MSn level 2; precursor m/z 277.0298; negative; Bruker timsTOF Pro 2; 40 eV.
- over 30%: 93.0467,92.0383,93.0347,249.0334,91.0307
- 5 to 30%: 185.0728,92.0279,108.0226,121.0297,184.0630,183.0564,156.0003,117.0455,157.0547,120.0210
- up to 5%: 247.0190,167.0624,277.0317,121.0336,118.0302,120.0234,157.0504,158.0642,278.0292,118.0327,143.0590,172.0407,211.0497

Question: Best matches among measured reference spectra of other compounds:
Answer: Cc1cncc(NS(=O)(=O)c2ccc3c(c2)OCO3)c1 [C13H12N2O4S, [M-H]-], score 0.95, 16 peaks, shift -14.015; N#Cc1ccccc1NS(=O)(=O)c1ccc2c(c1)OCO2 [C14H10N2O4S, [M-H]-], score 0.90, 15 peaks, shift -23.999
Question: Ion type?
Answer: [M-H]-
Question: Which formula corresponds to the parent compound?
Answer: C12H10N2O4S
Question: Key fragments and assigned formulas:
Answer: 93.0467 C5H5N2-, 93.0347 C6H5O-, 92.0383 C5H4N2-
Question: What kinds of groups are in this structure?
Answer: sulfonamide, benzene ring, pyridine
Question: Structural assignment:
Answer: O=S(=O)(Nc1cccnc1)c1ccc2c(c1)OCO2
Question: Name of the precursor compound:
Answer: N-(pyridin-3-yl)-1,3-dioxaindane-5-sulfonamide
